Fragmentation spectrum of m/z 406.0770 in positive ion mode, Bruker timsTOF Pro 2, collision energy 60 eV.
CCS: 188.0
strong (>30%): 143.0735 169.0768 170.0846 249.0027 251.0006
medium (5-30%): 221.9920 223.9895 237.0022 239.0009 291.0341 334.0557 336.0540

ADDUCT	[M+H]+
FORMULA	C18H20BrN3O3
FRAGMENTS	334.0557 C15H17BrN3O+, 249.0027 C11H10BrN2+, 221.9920 C10H9BrN+
GROUPS	ester, amide, benzene ring, pyridine, pyrrolidine, aryl bromide
SMILES	CCOC(=O)c1cnc2c(C)cc(Br)cc2c1N1CCC(C(N)=O)C1
NAME	ethyl 6-bromo-4-(3-carbamoylpyrrolidin-1-yl)-8-methylquinoline-3-carboxylate
